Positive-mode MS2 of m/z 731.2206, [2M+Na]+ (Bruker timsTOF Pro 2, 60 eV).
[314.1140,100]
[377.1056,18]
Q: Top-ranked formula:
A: C18H18N4O2S
Q: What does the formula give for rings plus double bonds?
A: 12
